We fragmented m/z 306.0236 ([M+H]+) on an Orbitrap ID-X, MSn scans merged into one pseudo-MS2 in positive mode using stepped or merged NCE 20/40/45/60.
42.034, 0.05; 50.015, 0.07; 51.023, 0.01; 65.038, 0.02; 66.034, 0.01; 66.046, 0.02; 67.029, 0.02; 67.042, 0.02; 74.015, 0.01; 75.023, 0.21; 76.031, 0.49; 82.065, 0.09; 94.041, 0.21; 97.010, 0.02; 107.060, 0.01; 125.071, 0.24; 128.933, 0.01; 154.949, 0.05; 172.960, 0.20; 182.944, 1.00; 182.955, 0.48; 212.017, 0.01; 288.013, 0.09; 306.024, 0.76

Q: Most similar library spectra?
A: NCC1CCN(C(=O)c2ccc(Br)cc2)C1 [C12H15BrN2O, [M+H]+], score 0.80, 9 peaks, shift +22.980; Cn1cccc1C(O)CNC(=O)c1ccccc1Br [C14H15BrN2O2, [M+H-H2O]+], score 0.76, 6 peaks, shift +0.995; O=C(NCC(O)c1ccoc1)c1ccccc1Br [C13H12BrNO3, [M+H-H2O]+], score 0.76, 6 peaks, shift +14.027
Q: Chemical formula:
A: C13H12BrN3O
Q: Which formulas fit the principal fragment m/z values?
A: 288.013 C13H11BrN3+; 182.944 C7H4BrO+; 154.949 C6H4Br+; 76.031 C6H4+; 75.023 C6H3+
Q: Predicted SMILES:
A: Cc1cc(C)nc(NC(=O)c2ccccc2Br)n1
